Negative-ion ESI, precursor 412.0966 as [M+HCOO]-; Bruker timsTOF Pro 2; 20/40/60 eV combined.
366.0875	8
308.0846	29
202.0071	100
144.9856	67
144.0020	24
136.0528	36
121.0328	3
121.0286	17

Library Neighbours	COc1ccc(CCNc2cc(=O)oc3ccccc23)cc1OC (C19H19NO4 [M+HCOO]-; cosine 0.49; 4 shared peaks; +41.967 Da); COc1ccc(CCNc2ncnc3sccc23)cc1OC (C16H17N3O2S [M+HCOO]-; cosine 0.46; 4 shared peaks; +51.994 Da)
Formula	C18H19ClFNO4
Smiles	COc1ccc(CCNC(=O)COc2ccc(F)c(Cl)c2)cc1OC
